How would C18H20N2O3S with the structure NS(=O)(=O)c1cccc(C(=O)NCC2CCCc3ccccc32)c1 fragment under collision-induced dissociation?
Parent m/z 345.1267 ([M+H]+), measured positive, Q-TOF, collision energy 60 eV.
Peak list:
strong (>30%): 117.0702 [C9H9+] 91.0545 [C7H7+] 115.0546 [C9H7+] 105.0701 [C8H9+] 130.0783 [C10H10+] 145.1018 [C11H13+] 129.0698 [C10H9+]
medium (5-30%): 128.0627 [C10H8+] 116.0622 [C9H8+] 184.0096 75.0234 [C6H3+] 143.0859 [C11H11+]
Collision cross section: 181.7
